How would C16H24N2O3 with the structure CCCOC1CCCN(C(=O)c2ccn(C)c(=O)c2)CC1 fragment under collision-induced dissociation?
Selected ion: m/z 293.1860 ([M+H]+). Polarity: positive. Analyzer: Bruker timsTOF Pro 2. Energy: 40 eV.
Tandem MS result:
- 30-100%: 136.040 [C7H6NO2+]	108.045 [C6H6NO+]	177.066 [C9H9N2O2+]	80.050 [C5H6N+]
- 5-30%: 122.060 [C7H8NO+]	110.061 [C6H8NO+]	78.035 [C5H4N+]	165.067 [C8H9N2O2+]	233.129 [C13H17N2O2+]
- 0-5%: 150.056 [C8H8NO2+]	149.072 [C8H9N2O+]	96.081 [C6H10N+]	153.066 [C7H9N2O2+]	94.066 [C6H8N+]	138.056 [C7H8NO2+]	120.045 [C7H6NO+]
